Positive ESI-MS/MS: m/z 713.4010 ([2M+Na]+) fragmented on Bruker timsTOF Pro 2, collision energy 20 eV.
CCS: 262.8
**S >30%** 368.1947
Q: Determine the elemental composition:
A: C19H27N3O3
Q: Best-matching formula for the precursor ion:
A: C38H54N6NaO6+
